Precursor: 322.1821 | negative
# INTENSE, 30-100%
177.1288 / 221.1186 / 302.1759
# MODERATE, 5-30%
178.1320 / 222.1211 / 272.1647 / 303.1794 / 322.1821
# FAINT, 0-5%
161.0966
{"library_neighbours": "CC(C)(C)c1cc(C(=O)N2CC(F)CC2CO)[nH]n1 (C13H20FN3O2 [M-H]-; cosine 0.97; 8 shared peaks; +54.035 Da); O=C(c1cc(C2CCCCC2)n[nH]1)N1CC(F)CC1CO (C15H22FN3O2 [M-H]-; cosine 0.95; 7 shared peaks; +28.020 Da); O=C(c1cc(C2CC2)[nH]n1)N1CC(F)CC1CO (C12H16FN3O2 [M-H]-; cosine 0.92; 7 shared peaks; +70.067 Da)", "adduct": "[M-H]-", "candidate_formulas": "C18H26FNO3 (-0.9 ppm), C21H25NO2 (+2.6 ppm), C13H29N3O4S (+4.6 ppm), C14H30NO5P (+10.0 ppm); 22 CHNOPSFCl formulas within 10 ppm", "formula": "C18H26FNO3", "precursor_ion": "C18H25FNO3-", "fragments": "302.1759 C18H24NO3-, 272.1647 C17H22NO2-, 177.1288 C12H17O-", "groups": "amide, phenol, alcohol, benzene ring, pyrrolidine", "smiles": "CC(C)c1cc(C(=O)N2CC(F)CC2CO)c(O)c(C(C)C)c1", "instrument": "Bruker timsTOF Pro 2", "collision_energy": "stepped 20/40/60 eV", "ccs": "194.0"}
